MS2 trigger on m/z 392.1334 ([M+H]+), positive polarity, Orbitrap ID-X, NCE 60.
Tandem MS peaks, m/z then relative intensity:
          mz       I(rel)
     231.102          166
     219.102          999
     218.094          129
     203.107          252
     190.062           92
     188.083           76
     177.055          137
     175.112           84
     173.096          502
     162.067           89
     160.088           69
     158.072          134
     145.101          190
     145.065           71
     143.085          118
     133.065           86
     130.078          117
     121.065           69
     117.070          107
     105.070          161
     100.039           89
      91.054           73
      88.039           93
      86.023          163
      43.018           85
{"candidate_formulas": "C19H21NO8 (-1.5 ppm), C20H25NO3S2 (-3.7 ppm), C15H29Cl2FNO3P (+3.9 ppm), C17H20F3NO6 (+4.7 ppm); 65 CHNOPSFCl formulas within 5 ppm", "formula": "C19H21NO8", "smiles": "CCCc1cc(=O)oc2c(C)c(OCC(=O)NC(CC(=O)O)C(=O)O)ccc12", "name": "EiM07-16913"}
